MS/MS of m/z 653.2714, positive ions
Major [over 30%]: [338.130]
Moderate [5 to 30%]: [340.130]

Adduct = [2M+Na]+
Formula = C17H21N3OS
Instrument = Bruker timsTOF Pro 2
Collision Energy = 20/40/60 eV combined
Ccs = 241.9
